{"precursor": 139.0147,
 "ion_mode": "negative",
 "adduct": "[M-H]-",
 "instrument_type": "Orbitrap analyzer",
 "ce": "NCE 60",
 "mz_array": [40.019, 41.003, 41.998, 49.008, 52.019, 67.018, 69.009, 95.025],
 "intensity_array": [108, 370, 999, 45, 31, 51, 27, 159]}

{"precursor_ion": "C5H3N2O3-", "fragments": "95.025 C4H3N2O-; 41.998 CNO-", "neutral_losses": "CO2 (carbon dioxide) to 95.025", "diagnostic_ions": "41.998 = cyanate", "formula": "C5H4N2O3", "rdbe": "5", "name": "6-hydroxypyridazine-3-carboxylic acid", "smiles": "O=C(O)c1ccc(=O)[nH]n1"}
